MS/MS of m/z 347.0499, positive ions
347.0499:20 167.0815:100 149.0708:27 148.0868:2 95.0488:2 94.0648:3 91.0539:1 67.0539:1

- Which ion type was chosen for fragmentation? [M+H]+
- Which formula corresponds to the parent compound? C15H15BrN4O
- Fragment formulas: 149.0708 C8H9N2O+
- What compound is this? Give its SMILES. O=C(NN=Cc1ccc(Br)cc1)c1n[nH]c2c1CCCC2
- Instrument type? Orbitrap ID-X
- Energy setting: NCE 20/30/60 merged
